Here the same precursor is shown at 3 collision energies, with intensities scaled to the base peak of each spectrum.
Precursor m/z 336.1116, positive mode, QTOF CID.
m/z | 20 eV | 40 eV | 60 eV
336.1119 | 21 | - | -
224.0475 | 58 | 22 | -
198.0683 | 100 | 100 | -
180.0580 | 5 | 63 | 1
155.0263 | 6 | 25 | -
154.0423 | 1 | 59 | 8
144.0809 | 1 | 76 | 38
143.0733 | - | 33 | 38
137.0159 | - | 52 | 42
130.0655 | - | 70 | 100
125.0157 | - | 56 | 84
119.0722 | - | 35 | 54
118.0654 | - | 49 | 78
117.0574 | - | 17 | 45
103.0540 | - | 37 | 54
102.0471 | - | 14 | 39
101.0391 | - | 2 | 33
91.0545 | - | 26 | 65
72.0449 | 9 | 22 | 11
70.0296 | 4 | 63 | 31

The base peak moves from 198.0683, C10H13ClNO+, at the lowest energy to 130.0655, C9H8N+, at the highest.
- Ion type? [M+H]+
- Fragment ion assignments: 224.0475 C11H11ClNO2+, 198.0683 C10H13ClNO+, 180.0580 C10H11ClN+, 155.0263 C8H8ClO+, 154.0423 C8H9ClN+, 144.0809 C10H10N+, 143.0733 C10H9N+, 137.0159 C8H6Cl+
- From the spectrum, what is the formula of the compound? C16H18ClN3O3
- Output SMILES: Cc1noc(C)c1NC(=O)N1CCOC(c2ccccc2Cl)C1
